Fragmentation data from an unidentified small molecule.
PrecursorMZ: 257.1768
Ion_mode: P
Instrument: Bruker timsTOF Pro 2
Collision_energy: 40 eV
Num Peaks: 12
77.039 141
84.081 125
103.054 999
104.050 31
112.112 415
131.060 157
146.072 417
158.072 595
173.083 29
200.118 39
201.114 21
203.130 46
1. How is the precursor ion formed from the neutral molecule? [M+H]+
2. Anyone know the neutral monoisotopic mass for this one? 256.1688
3. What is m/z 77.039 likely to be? C6H5+
4. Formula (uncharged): C15H20N4
5. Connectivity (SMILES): CCN(Cc1ncn(-c2ccccc2)n1)CC1CC1
